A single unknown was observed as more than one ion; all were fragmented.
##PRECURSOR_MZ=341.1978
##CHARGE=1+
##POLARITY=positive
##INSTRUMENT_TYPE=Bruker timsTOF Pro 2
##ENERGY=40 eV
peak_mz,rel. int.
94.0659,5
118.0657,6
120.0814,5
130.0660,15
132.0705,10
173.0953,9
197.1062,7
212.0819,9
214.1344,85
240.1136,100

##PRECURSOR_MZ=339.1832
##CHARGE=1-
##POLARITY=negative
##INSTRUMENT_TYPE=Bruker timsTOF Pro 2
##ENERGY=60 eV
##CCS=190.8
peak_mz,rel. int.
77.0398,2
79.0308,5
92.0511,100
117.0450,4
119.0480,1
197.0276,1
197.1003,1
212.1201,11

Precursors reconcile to 340.1905 from 341.1978 as [M+H]+; 340.1905 from 339.1832 as [M-H]-.
What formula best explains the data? C19H24N4O2
Can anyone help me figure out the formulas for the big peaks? from the [M+H]+ precursor, 240.1136 C14H14N3O+; 214.1344 C13H16N3+; 212.0819 C12H10N3O+; 94.0659 C6H8N+
What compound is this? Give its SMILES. Cc1c(C2CC2)nn(-c2ccccc2)c1NC(=O)NCC1(CO)CC1
